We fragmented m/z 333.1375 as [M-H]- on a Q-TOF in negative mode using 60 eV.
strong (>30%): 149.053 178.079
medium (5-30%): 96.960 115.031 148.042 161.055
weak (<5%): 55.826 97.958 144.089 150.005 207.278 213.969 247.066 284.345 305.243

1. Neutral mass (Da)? 334.1441
2. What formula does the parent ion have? C16H18FN4O3-
3. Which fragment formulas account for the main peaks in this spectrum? 178.079 C9H9FN3-, 149.053 C8H6FN2-
4. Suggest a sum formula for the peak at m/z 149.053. C8H6FN2-
5. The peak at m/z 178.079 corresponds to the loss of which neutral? C7H9NO3
6. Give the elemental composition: C16H19FN4O3
7. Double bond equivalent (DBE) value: 9
8. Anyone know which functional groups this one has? amide; alcohol; benzene ring; pyrrolidine; imidazole; aryl fluoride
9. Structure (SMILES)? CC(=O)N1CC(O)CC1C(=O)NCCc1nc2cc(F)ccc2[nH]1
10. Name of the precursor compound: (2R,4R)-1-acetyl-N-[2-(5-fluoro-1H-1,3-benzodiazol-2-yl)ethyl]-4-hydroxypyrrolidine-2-carboxamide
